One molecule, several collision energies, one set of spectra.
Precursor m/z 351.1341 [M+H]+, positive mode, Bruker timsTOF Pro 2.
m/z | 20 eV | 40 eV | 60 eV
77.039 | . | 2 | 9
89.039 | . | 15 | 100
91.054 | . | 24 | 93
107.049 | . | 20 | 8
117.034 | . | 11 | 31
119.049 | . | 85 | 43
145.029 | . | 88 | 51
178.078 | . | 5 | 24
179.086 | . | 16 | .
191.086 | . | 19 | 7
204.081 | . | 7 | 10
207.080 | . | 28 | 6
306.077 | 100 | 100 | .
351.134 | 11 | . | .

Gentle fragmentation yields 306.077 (C18H12NO4+) as the main ion, while stronger fragmentation makes 89.039 (C7H5+) the main ion.
1. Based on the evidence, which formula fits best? C20H18N2O4
2. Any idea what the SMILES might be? CCNC(=O)c1cccc(CNC(=O)c2cc3ccccc3c(=O)o2)c1
